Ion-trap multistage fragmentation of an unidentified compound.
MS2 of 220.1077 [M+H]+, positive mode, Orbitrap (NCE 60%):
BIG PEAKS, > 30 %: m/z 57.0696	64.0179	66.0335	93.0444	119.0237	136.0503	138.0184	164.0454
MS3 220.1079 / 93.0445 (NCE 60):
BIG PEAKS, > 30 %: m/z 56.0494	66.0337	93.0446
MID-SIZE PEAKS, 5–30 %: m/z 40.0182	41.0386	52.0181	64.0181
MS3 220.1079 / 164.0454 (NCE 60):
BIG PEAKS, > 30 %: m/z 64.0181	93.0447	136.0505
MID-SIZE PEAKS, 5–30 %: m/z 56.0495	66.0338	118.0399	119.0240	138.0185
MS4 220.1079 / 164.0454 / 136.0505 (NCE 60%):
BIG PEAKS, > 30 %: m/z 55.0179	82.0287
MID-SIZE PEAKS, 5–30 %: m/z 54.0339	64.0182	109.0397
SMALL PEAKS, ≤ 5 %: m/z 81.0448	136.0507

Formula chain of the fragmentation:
C11H14N3O2+, minus C4H8 gives C7H6N3O2+, minus CO gives C6H6N3O+
Candidate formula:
C11H13N3O2
Can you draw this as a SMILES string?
CC(C)(C)c1nnc2ccc(C(=O)O)cn12
